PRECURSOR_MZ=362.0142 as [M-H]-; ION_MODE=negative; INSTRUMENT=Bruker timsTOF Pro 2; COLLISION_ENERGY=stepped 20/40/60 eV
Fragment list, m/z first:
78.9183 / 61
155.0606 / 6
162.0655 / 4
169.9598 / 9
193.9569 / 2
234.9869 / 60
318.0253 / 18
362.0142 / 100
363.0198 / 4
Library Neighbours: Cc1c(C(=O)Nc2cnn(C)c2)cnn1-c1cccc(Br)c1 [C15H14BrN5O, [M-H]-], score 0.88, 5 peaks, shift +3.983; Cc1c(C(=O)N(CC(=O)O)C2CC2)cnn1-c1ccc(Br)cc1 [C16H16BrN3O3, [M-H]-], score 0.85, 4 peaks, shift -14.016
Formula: C15H14BrN3O3
Rdbe: 10
Smiles: c1c(Br)cccc1-n1ncc(C(=O)NC2(C(=O)O)CC2)c1C
